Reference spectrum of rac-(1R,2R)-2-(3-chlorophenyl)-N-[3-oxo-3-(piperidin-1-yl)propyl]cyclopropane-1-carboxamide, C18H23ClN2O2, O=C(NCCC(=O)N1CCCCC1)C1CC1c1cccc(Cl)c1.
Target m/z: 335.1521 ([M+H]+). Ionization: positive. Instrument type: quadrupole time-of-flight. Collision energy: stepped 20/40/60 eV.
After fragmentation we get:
S over 30% at m/z 335.152 [C18H24ClN2O2+] 250.064 [C13H13ClNO2+] 179.027 [C10H8ClO+] 144.058 140.108 [C8H14NO+] 86.097 [C5H12N+].
M 5 to 30% at m/z 161.016 [C10H6Cl+] 157.134 [C8H17N2O+] 151.031 [C9H8Cl+] 143.050 [C10H7O+] 116.063 [C9H8+] 115.055 [C9H7+] 112.076 [C6H10NO+].
W up to 5% at m/z 208.052 [C11H11ClNO+] 125.016 [C7H6Cl+].
CCS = 190.1
